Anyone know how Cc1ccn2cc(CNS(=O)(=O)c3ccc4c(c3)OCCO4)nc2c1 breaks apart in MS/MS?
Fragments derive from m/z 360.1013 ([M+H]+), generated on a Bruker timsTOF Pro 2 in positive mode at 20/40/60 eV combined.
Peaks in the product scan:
145.0767	100
360.1015	69
119.0610	27
92.0500	5
Collision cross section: 185.4
